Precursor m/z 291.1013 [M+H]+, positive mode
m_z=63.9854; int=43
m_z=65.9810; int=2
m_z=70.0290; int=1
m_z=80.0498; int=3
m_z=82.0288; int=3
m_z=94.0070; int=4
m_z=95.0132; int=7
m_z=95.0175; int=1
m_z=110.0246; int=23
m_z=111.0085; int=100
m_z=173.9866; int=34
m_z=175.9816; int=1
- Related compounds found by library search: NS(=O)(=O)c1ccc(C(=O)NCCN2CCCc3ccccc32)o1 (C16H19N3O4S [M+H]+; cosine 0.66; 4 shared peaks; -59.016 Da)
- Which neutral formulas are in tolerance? C7H14F4N6S (+1.2 ppm), C11H18N2O5S (+1.3 ppm), C10H16FN4O3P (-1.3 ppm), C7H12ClFN10 (+7.3 ppm), C10H21F2O3PS (+8.0 ppm); 50 CHNOPSFCl formulas within 10 ppm
- Which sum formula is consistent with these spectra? C11H18N2O5S
- Which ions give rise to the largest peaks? 173.9866 C5H4NO4S+; 110.0246 C5H4NO2+; 95.0132 C5H3O2+; 63.9854 H2NOS+
- Assigned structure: CC(C)(C)NS(=O)(=O)c1ccc(C(=O)NCCO)o1
- Which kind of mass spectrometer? Bruker timsTOF Pro 2
- Which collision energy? 60 eV
- Collision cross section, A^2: 171.8
